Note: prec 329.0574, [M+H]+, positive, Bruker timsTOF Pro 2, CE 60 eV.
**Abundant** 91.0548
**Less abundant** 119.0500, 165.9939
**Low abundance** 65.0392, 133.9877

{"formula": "C14H11F3N2O2S", "fragments": "165.9939 C5H3F3NS+", "rdbe": "9", "name": "N-{[4-(trifluoromethyl)-1,3-thiazol-2-yl]methyl}-2,3-dihydro-1-benzofuran-3-carboxamide", "smiles": "O=C(NCc1nc(C(F)(F)F)cs1)C1COc2ccccc21"}
